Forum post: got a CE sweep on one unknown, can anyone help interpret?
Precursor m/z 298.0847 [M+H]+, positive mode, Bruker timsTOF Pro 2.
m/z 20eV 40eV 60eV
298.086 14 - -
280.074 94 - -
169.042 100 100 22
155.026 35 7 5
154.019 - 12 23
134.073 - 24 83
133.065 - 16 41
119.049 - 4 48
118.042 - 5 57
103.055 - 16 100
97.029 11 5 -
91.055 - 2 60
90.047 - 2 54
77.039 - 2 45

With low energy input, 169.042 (C9H10ClO+) is the prominent product ion; with high energy input, 103.055 (C8H7+) is.
- Assign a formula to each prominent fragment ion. 280.074 C14H15ClNO3+, 169.042 C9H10ClO+, 155.026 C8H8ClO+, 154.019 C8H7ClO+, 133.065 C9H9O+, 119.049 C8H7O+, 103.055 C8H7+, 97.029 C5H5O2+
- Formula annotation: C14H16ClNO4
- SMILES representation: O(C)c1ccc(CCNC(=O)C2(C(=O)O)CC2)c(Cl)c1
